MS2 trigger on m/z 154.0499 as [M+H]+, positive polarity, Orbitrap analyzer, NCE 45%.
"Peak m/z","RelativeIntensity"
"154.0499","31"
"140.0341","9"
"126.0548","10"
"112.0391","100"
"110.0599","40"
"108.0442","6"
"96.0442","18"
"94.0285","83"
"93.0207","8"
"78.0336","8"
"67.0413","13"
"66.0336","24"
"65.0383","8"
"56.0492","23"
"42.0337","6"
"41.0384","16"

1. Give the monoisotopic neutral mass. 153.0426
2. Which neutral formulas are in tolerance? C7H7NO3 (+0.2 ppm), C5H9F2NS (+1.6 ppm)
3. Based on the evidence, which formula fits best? C7H7NO3
4. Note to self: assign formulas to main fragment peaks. 112.0391 C5H6NO2+; 110.0599 C6H8NO+; 96.0442 C5H6NO+; 94.0285 C5H4NO+; 66.0336 C4H4N+
5. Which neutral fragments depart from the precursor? CO2 (carbon dioxide) to 110.0599
6. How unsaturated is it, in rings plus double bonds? 5
7. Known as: 1-Methyl-6-oxo-1,6-dihydropyridine-2-carboxylic acid
8. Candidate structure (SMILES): Cn1c(C(=O)O)cccc1=O
